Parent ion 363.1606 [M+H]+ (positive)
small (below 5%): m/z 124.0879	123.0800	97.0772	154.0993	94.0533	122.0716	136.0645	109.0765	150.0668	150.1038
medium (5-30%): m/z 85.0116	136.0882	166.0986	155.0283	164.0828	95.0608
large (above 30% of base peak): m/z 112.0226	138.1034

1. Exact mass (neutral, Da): 362.1525
2. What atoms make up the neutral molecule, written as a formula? C16H22N6O2S
3. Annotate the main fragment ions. 166.0986 C8H12N3O+, 155.0283 C6H7N2OS+, 138.1034 C7H12N3+, 136.0882 C7H10N3+, 112.0226 C5H6NS+
4. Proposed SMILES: n1cscc1CCNC(=O)N1CCOC(c2ccnc(N(C)C)n2)C1
5. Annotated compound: 2-[2-(dimethylamino)pyrimidin-4-yl]-N-[2-(1,3-thiazol-4-yl)ethyl]morpholine-4-carboxamide
6. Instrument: Bruker timsTOF Pro 2
7. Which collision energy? 60 eV
